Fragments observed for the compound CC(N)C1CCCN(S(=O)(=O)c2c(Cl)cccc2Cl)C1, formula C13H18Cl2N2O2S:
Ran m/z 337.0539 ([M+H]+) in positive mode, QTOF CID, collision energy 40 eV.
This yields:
strong (>30%): 144.962 160.956 208.923
medium (5-30%): 82.066 96.082 110.097 172.968 192.928 210.938 251.966
weak (<5%): 132.961
CCS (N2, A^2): 167.8
